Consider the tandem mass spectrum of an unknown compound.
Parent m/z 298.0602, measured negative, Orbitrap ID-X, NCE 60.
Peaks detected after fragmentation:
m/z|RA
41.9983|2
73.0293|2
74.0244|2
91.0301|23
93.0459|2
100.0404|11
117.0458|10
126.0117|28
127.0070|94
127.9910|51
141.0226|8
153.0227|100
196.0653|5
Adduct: [M-H]-
What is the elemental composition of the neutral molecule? C12H14ClN3O4
Give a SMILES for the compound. O=C(O)c1cnc(N2CCN(C(=O)CO)CC2)c(Cl)c1
